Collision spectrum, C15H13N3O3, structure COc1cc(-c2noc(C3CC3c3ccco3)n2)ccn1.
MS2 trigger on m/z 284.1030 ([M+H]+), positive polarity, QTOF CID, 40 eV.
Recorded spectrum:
strong (>30%): 151.0509
medium (5-30%): 119.0244 135.0558
weak (<5%): 77.0386 79.0544 103.0293 107.0494 108.0321 109.0522 136.0271 284.1028
